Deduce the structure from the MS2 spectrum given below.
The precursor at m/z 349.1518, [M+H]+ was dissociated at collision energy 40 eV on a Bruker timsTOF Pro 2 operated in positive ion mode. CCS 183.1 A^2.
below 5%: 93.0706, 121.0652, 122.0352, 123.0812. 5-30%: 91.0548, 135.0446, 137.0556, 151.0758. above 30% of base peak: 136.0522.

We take [M+H]+, so the intact neutral weighs 349.1518 - 1.0073 = 348.1445 Da.
Mass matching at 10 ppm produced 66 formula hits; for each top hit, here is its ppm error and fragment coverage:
C13H21FN4O6 0.0 ppm, 100%
C17H16N8O -0.5 ppm, 100%
C14H25N2O6P -1.4 ppm, 100%
C16H20N4O5 +3.3 ppm, 100%
C14H17FN8O2 -3.8 ppm, 100%
Both C16H20N4O5 and C17H16N8O account for the product ions equally. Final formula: C16H20N4O5 (+3.3 ppm, RDBE 9).
Here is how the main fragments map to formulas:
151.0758 C9H11O2+, loss of C7H10N4O3
136.0522 C6H6N3O+, loss of C10H15NO4
135.0446 C8H7O2+, loss of C8H14N4O3
91.0548 C7H7+, loss of C9H14N4O5; benzyl/tropylium
Structural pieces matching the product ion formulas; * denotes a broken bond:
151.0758 *Cc1cccc(OC)c1OC
135.0446 *c1cccc(OC)c1OC
These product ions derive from c1(OC)c(CNC(=O)Nc2ccn(CC(=O)OC)n2)cccc1OC, molecular formula C16H20N4O5.
Caveat: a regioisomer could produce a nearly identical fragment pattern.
